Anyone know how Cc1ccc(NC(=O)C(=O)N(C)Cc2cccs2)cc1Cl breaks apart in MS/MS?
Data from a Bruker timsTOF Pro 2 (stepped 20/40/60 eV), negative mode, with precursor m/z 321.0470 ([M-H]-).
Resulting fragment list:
321.047 91 C15H14ClN2O2S-
180.013 17 C8H6NO2S-
180.010 10
166.010 9
166.005 18 C8H5ClNO-
140.030 7
140.027 12 C7H7ClN-
82.997 100 C4H3S-
